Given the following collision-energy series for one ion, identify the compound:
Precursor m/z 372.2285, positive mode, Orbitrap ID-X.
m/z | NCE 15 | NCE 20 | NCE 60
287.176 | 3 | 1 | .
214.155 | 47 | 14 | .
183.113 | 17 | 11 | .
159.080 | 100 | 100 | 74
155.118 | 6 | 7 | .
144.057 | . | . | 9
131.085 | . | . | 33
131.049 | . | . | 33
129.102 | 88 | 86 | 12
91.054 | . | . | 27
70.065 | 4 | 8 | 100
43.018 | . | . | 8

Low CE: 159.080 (C11H11O+) most intense. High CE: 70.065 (C4H8N+) most intense.
{"adduct": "[M+H]+", "fragments": "214.155 C10H20N3O2+; 183.113 C9H15N2O2+; 159.080 C11H11O+; 131.085 C10H11+; 131.049 C9H7O+; 129.102 C6H13N2O+; 91.054 C7H7+; 70.065 C4H8N+", "formula": "C21H29N3O3", "smiles": "CCc1oc2ccccc2c1CN(C)C(=O)C1CCCN1C(=O)NC(C)C"}
